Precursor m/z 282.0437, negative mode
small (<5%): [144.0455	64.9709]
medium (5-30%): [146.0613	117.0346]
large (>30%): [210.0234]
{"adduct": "[M-H]-", "formula": "C12H13NO5S", "precursor_ion": "C12H12NO5S-", "rdbe": "7", "smiles": "CN(CCC(=O)O)S(=O)(=O)c1cccc2ccoc12", "name": "3-(N-methyl-1-benzofuran-7-sulfonamido)propanoic acid", "instrument": "Bruker timsTOF Pro 2", "collision_energy": "20/40/60 eV combined", "ccs": "161.3"}
